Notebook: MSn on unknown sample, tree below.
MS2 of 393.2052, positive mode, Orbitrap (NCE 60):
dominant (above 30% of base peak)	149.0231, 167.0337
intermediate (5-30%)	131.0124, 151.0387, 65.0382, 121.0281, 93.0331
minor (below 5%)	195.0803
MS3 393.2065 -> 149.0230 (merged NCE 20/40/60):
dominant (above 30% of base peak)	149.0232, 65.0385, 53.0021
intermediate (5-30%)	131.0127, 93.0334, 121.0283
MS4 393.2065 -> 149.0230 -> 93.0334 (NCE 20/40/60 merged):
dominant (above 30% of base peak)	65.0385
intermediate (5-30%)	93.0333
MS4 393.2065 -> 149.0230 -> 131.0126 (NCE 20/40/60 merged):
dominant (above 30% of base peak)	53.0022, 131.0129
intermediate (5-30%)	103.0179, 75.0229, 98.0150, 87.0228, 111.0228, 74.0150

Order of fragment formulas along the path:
C25H29O4+ -(C17H24O)-> C8H5O3+ -(C2O2)-> C6H5O+
C25H29O4+ -(C17H24O)-> C8H5O3+ -(H2O)-> C8H3O2+
Adduct: [M+H]+
Formula: C25H28O4
Np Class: Shikimates and Phenylpropanoids; Flavonoids
Smiles: CC(C)=CCc1cc(C2CC(=O)c3ccc(O)c(CC=C(C)C)c3O2)ccc1O
Name: Glabrol
Reported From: Glycyrrhiza glabra, Sophora jaubertii, Sophora alopecuroides, among others
